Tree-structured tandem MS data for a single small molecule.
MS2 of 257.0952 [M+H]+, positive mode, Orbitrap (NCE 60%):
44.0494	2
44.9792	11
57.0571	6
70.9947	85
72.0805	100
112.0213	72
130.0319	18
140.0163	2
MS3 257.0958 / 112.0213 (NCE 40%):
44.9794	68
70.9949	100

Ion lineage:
C11H17N2O3S+, minus C6H11NO3 gives C5H6NS+
Question: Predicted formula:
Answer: C11H16N2O3S
Question: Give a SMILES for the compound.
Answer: CCC(C(=O)O)N(C)C(=O)Cc1csc(C)n1
